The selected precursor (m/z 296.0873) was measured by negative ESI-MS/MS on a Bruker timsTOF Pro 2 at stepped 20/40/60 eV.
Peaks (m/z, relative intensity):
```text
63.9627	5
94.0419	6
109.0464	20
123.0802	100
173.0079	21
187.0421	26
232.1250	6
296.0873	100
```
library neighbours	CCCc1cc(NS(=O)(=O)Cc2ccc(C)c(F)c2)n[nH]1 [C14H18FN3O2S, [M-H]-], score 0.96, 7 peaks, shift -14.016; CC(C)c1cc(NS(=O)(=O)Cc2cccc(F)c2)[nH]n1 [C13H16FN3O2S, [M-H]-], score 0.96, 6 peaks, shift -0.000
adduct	[M-H]-
candidate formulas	C13H16FN3O2S (-0.5 ppm), C15H17ClFNO2 (+4.7 ppm), C8H11F4N7O (-5.2 ppm), C13H11N7O2 (-9.6 ppm); 35 CHNOPSFCl formulas within 10 ppm
formula	C13H16FN3O2S
smiles	CCCc1cc(NS(=O)(=O)Cc2cccc(F)c2)n[nH]1
name	1-(3-fluorophenyl)-N-(5-propyl-1H-pyrazol-3-yl)methanesulfonamide
